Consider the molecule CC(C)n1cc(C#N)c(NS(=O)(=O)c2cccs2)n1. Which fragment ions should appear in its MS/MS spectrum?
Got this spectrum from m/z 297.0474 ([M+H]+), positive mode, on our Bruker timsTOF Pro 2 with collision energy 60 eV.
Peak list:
```
70.995 <19>
76.952 <12>
82.995 <96> [C4H3S+]
84.003 <47> [C4H4S+]
85.011 <62> [C4H5S+]
98.990 <67>
102.967 <21> [C3H3S2+]
103.029 <15> [C6H3N2+]
107.036 <65> [C4H3N4+]
108.043 <39>
118.041 <12> [C6H4N3+]
130.963 <100> [C4H3OS2+]
135.001 <30>
145.052 <75>
146.957 <22> [C4H3O2S2+]
162.012 <16>
```
